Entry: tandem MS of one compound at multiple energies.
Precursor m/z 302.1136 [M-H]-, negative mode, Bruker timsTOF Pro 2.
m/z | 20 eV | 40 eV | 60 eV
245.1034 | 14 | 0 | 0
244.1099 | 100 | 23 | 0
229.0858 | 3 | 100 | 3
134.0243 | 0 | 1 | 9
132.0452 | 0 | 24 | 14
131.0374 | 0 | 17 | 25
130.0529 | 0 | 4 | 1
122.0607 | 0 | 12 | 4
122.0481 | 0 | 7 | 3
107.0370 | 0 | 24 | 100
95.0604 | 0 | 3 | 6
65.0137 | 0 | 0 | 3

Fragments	244.1099 C13H14N3O2-, 132.0452 C8H6NO-, 131.0374 C8H5NO-, 122.0607 C7H8NO-
Formula	C15H17N3O4
Smiles	CCc1cc(C(=O)N(C)c2ccc(OCC(=O)O)cc2)n[nH]1
